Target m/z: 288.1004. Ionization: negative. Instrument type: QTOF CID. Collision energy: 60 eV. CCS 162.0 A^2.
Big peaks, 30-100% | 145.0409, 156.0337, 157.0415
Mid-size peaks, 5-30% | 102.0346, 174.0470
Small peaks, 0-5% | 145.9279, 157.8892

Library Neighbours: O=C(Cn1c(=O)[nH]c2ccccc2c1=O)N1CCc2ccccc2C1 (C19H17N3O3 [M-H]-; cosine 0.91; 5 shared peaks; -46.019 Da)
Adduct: [M-H]-
Formula: C14H15N3O4
Smiles: c1(=O)c2ccccc2[nH]c(=O)n1CC(=O)N1CCOCC1
Name: 3-[2-(morpholin-4-yl)-2-oxoethyl]-1,2,3,4-tetrahydroquinazoline-2,4-dione
